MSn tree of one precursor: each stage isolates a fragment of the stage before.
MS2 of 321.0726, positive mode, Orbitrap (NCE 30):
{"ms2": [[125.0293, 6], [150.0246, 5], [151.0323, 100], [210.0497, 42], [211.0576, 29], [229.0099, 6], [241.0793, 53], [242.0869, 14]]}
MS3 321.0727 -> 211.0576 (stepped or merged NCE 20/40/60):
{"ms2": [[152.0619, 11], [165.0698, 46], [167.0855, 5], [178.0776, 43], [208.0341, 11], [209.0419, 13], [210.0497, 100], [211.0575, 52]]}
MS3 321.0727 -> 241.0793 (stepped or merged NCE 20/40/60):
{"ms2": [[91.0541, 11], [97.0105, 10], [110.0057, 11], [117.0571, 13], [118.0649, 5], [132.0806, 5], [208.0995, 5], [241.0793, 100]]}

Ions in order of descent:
C15H17N2O2S2+ -(CH6N2O2S)-> C14H11S+
C15H17N2O2S2+ -(CH4O2S)-> C14H13N2S+
Q: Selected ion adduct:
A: [M+H]+
Q: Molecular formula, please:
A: C15H16N2O2S2
Q: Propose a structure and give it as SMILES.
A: Cc1ccccc1C1CC(c2cccs2)=NN1S(C)(=O)=O
